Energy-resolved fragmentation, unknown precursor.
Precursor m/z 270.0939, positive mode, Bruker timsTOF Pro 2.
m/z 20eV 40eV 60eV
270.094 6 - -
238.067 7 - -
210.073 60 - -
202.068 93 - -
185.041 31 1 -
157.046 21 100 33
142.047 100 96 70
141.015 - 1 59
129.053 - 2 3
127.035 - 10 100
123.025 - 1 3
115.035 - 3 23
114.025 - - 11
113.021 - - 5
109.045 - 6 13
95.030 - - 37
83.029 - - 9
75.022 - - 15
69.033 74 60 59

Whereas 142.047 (C7H6F2N+) is the most intense fragment under gentle conditions, 127.035 (C7H5F2+) prevails under harsh ones.
1. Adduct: [M+H]+
2. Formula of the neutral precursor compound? C13H13F2NO3
3. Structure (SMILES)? COC(=O)C(NC(=O)C1CC1)c1cc(F)ccc1F
